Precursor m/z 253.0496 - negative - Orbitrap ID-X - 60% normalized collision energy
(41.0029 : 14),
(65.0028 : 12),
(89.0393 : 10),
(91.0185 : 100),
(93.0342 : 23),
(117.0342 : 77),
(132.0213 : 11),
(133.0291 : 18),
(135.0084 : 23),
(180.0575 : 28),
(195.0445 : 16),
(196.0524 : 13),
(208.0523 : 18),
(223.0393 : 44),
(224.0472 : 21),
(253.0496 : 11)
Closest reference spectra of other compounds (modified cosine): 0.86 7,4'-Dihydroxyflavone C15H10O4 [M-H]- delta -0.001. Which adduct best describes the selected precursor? [M-H]-. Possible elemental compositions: C9H11N4O3P (0.0 ppm), C16H11FS (+1.3 ppm), C5H12Cl2N8 (+2.7 ppm), C15H10O4 (-4.1 ppm); 16 CHNOPSFCl formulas within 5 ppm. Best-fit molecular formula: C15H10O4. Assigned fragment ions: 223.0393 C14H7O3-, 117.0342 C8H5O-, 91.0185 C6H3O-. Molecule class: Aurone flavonoids. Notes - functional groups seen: ketone, phenol, benzene ring. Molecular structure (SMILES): O=C1C(=Cc2ccc(O)cc2)Oc2cc(O)ccc21. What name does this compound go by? Hispidol. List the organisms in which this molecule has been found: Retama raetam, Glycine max.
